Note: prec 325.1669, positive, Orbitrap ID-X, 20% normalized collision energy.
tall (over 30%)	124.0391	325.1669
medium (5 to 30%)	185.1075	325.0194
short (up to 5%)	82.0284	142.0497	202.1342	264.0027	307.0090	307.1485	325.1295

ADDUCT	[M+H]+
CANDIDATE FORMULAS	C13H23F3N4S (+0.2 ppm), C18H20N4O2 (+3.1 ppm), C14H25FO7 (+3.7 ppm), C10H25ClN8S (-4.7 ppm), C15H24ClF3N2 (+5.0 ppm); 17 CHNOPSFCl formulas within 5 ppm
FORMULA	C18H20N4O2
PRECURSOR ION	C18H21N4O2+
FRAGMENTS	185.1075 C12H13N2+; 124.0391 C6H6NO2+
NAME	3,5-dimethyl-N-{2-[4-(1-methyl-1H-pyrazol-4-yl)phenyl]ethyl}-1,2-oxazole-4-carboxamide
SMILES	c1cc(-c2cnn(C)c2)ccc1CCNC(=O)c1c(C)noc1C
